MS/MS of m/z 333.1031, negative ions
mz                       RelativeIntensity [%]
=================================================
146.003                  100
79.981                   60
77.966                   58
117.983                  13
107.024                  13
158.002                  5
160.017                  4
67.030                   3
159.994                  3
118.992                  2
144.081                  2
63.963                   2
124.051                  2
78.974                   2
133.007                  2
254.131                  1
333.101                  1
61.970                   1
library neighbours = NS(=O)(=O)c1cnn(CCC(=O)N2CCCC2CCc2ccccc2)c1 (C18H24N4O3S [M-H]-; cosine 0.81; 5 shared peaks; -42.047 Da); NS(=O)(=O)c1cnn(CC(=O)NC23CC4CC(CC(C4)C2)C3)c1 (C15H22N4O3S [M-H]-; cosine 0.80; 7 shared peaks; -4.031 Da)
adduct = [M-H]-
formula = C15H18N4O3S
groups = amide, sulfonamide, benzene ring, pyrazole
smiles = CC1Cc2ccccc2CN1C(=O)Cn1cc(S(N)(=O)=O)cn1
instrument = Bruker timsTOF Pro 2
collision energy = 40 eV
ccs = 179.8
